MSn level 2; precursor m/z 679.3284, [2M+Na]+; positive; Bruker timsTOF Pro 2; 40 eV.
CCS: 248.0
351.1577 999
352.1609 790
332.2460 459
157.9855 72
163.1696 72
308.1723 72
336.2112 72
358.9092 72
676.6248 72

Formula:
C18H21FN4O
RDBE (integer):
10
